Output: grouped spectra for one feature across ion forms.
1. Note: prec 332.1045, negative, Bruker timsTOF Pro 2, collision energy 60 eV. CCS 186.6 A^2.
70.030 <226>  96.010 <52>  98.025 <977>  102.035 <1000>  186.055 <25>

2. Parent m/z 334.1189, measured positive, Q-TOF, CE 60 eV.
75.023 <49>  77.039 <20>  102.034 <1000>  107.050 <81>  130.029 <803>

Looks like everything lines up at 333.1118 from 332.1045 as [M-H]-, 333.1116 from 334.1189 as [M+H]+ neutral.
{"formula": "C19H15N3O3", "fragments": "from the [M+H]+ precursor, 130.029 C8H4NO+; 107.050 C7H7O+; 102.034 C7H4N+; 75.023 C6H3+", "smiles": "N#Cc1ccc(C(=O)Nc2ccc(CC3CC(=O)NC3=O)cc2)cc1"}
